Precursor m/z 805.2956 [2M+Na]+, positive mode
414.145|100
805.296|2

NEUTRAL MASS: 391.1532
FORMULA: C22H21N3O4
INSTRUMENT: Bruker timsTOF Pro 2
COLLISION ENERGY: stepped 20/40/60 eV
CCS: 285.9
